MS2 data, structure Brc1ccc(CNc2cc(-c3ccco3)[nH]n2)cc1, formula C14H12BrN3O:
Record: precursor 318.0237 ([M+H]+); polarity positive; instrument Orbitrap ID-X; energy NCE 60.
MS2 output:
Strong (>30%): 168.9647 | Medium (5-30%): 90.0460 134.0710 162.0661 | Weak (<5%): 80.0491 89.0382 105.0444
